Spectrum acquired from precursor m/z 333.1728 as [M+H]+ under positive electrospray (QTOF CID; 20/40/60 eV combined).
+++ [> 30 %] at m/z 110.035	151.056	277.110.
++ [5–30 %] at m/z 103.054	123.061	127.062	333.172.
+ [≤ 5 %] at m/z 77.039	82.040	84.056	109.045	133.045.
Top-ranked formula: C17H21FN4O2
Known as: 3-(1-tert-butyl-1H-pyrazol-4-yl)-1-(6-fluoro-3,4-dihydro-2H-1-benzopyran-4-yl)urea
Annotation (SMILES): c12ccc(F)cc1C(NC(=O)Nc1cnn(C(C)(C)C)c1)CCO2
